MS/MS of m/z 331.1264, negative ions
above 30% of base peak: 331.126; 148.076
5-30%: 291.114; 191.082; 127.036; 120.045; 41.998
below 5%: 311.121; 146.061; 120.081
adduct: [M-H]-
formula: C18H18F2N2O2
precursor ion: C18H17F2N2O2-
diagnostic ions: 41.998 = cyanate
rdbe: 10
groups: amide, benzene ring, pyridine, aryl fluoride
smiles: O=C(NCCc1cccc(F)c1F)c1cc(=O)[nH]c2c1CCCC2
instrument: Orbitrap ID-X
collision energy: stepped or merged NCE 20/30/45/60
